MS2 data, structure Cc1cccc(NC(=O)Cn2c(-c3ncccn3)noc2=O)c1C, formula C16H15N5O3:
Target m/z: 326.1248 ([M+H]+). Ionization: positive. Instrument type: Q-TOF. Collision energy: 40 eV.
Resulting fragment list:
mz_array: [79.029,105.071,106.040,117.057,122.098,132.080,133.051,134.097,142.065,144.082,160.075,177.041]
intensity_array: [91,2,100,2,4,6,29,6,2,3,2,13]
